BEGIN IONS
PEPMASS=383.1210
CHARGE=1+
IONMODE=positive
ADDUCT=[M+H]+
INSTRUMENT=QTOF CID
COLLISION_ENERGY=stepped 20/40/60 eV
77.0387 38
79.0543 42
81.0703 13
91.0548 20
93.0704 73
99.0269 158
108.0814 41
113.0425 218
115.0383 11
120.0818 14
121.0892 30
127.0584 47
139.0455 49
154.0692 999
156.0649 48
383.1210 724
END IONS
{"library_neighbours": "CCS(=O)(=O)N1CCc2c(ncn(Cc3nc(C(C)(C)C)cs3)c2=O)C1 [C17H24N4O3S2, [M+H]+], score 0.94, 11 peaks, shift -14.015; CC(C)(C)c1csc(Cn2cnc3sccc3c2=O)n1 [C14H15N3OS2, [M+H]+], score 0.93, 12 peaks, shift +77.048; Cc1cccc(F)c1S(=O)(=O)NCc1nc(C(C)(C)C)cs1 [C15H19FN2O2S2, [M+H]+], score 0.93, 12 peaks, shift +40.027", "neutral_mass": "382.1133", "formula": "C16H22N4O3S2", "groups": "sulfonamide, thiazole, pyrimidine", "smiles": "CC(C)(C)c1csc(Cn2cnc3c(c2=O)CCN(S(C)(=O)=O)C3)n1", "name": "3-[(4-tert-butyl-1,3-thiazol-2-yl)methyl]-7-methanesulfonyl-3H,4H,5H,6H,7H,8H-pyrido[3,4-d]pyrimidin-4-one"}
